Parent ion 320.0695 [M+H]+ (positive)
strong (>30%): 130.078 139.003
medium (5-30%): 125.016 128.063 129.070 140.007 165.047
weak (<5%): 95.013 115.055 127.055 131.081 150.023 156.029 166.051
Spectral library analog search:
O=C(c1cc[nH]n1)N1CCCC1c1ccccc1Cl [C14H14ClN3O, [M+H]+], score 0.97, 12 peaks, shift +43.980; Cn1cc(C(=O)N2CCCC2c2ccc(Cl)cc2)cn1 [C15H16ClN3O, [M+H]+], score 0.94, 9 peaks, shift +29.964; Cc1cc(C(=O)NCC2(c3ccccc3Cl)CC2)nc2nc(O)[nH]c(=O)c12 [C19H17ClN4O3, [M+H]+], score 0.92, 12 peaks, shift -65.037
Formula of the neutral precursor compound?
C16H14ClNO4
Annotate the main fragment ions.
165.047 C10H10Cl+, 139.003 C6H3O4+, 130.078 C10H10+, 129.070 C10H9+, 128.063 C10H8+, 125.016 C7H6Cl+, 115.055 C9H7+, 95.013 C5H3O2+
Diagnostic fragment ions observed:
125.016 = chlorobenzyl
Structure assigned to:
5-[2-(2-chlorophenyl)pyrrolidine-1-carbonyl]furan-2-carboxylic acid
Structure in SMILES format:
O=C(O)c1ccc(C(=O)N2CCCC2c2ccccc2Cl)o1
Instrument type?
Bruker timsTOF Pro 2
Collision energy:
40 eV
Collision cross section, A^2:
168.3
